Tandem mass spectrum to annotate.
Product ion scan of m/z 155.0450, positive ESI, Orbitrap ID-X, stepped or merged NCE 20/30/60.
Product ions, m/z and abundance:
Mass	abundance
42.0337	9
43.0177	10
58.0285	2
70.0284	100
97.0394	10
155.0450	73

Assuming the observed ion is [M+H]+, M is 155.0450 - 1.0073 = 154.0377 Da.
How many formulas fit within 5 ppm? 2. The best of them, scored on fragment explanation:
C4H8F2N2S +0.6 ppm, 7%
C6H6N2O3 -0.8 ppm, 100%
For C6H6N2O3, m/z 97.0394 corresponds to C4H5N2O+; C4H8F2N2S offers no such fragment.
The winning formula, C6H6N2O3, shows a -0.8 ppm deviation and RDBE 5.
Fragment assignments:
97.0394 C4H5N2O+, loss of C2H2O2
43.0177 C2H3O+, loss of C4H4N2O2
Candidate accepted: O=c1ccncn1CC(=O)O, C6H6N2O3.
